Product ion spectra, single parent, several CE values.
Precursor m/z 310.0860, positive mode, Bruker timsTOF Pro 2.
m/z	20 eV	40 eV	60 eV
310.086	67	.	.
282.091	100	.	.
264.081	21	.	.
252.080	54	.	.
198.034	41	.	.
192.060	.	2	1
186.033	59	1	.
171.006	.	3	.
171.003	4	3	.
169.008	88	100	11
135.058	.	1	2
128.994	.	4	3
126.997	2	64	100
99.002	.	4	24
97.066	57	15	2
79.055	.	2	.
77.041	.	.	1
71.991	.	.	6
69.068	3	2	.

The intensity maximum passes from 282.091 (C12H16N3O3S+) at low energy to 126.997 (C4H3N2OS+) at high energy.
1. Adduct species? [M+H-NH3]+
2. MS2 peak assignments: 282.091 C12H16N3O3S+, 264.081 C12H14N3O2S+, 252.080 C11H14N3O2S+, 198.034 C7H8N3O2S+, 186.033 C6H8N3O2S+, 169.008 C6H5N2O2S+, 126.997 C4H3N2OS+, 99.002 C3H3N2S+
3. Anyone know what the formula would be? C13H18N4O4S
4. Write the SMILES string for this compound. CC(=O)Nc1nc(C(=O)NCC2(C(N)=O)CCOCC2)cs1
